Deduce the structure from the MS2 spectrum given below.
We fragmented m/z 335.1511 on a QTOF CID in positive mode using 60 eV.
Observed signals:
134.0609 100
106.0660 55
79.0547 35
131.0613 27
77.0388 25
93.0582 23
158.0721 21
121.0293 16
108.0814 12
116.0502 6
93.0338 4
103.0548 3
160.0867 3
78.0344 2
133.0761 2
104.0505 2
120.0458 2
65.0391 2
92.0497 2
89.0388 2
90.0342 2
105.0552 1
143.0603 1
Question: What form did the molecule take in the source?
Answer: [M+H]+
Question: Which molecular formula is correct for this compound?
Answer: C19H18N4O2
Question: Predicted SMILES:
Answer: CC(=O)N(C)c1ccc(C(=O)Nc2ccc(-c3cc[nH]n3)cc2)cc1
